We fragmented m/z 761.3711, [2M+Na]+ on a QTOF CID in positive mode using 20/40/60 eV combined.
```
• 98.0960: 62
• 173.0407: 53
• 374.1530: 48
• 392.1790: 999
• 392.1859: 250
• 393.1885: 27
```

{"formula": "C18H23N7O2", "fragments": "98.0960 C6H12N+", "smiles": "Cn1cc(-c2nc(C3CCCCCN3C(=O)CCc3c[nH]cn3)no2)cn1", "name": "3-(1H-imidazol-4-yl)-1-{2-[5-(1-methyl-1H-pyrazol-4-yl)-1,2,4-oxadiazol-3-yl]azepan-1-yl}propan-1-one"}
